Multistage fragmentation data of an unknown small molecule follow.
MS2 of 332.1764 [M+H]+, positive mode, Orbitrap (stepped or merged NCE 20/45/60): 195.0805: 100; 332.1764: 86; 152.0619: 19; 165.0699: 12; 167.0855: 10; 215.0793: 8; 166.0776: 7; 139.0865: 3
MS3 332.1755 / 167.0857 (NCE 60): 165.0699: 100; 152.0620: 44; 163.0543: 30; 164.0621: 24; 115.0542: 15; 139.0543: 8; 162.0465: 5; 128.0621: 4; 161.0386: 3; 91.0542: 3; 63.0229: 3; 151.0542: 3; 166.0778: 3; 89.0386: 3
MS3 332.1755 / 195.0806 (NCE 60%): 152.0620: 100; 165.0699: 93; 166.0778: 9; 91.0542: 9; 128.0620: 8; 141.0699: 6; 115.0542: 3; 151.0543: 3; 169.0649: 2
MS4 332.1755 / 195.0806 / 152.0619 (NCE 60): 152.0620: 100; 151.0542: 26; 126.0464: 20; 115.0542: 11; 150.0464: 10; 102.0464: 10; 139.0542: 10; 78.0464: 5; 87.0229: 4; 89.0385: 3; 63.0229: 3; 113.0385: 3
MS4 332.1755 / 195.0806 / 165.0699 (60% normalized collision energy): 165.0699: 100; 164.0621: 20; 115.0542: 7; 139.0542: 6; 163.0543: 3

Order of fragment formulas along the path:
C21H22N3O+, minus C8H11N3O gives C13H11+
C21H22N3O+, minus C7H11N3 gives C14H11O+, minus C2H3O gives C12H8+
C21H22N3O+, minus C7H11N3 gives C14H11O+, minus CH2O gives C13H9+
1. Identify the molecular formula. C21H21N3O
2. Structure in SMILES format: Cn1nc2c(c1NC(=O)c1ccc(Cc3ccccc3)cc1)CCC2
